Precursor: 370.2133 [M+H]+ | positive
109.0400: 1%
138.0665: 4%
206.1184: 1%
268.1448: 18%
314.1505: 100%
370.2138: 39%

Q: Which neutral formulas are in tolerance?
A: C21H27N3O3 (+2.1 ppm), C11H28FN9O2S (-2.8 ppm), C15H29F2N3O5 (-4.1 ppm), C19H24FN7 (-4.6 ppm), C16H36ClN3S2 (+5.7 ppm); 46 CHNOPSFCl formulas within 10 ppm
Q: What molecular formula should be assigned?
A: C21H27N3O3
Q: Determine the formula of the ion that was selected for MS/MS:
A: C21H28N3O3+
Q: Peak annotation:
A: 314.1505 C17H20N3O3+; 268.1448 C16H18N3O+; 138.0665 C6H8N3O+
Q: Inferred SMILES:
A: Cc1cc(C(=O)N2CCC(C(=O)O)(c3ccccc3)CC2)nn1C(C)(C)C
Q: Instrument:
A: Bruker timsTOF Pro 2
Q: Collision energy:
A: 20 eV
Q: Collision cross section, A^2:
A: 194.0
